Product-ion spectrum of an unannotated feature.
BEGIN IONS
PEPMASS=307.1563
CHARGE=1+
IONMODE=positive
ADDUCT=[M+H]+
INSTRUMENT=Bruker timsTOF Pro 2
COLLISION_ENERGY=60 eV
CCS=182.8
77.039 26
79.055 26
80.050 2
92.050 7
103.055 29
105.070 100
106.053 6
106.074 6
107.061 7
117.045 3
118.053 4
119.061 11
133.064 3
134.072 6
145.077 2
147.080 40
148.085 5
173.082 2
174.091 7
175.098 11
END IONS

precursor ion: C18H19N4O+
diagnostic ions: 77.039 = phenyl
formula: C18H18N4O
groups: amide, benzene ring
smiles: Cc1nc(-c2cccc(NC(=O)C(C)c3ccccc3)c2)n[nH]1
name: (2R)-N-[3-(5-methyl-1H-1,2,4-triazol-3-yl)phenyl]-2-phenylpropanamide
